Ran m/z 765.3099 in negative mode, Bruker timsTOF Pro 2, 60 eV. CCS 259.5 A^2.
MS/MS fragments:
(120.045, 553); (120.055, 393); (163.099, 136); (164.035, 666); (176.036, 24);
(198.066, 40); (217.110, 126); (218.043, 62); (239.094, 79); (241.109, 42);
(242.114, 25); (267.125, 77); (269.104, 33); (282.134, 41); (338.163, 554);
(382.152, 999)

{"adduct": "[2M-H]-", "neutral_mass": "383.1594", "fragments": "382.152 C19H20N5O4-, 338.163 C18H20N5O2-, 164.035 C8H6NO3-", "formula": "C19H21N5O4", "groups": "carboxylic acid; amide; benzene ring; piperazine; pyrimidine", "smiles": "O=C(O)c1cccc(C(=O)NCCC(=O)N2CCN(c3ncccn3)CC2)c1"}
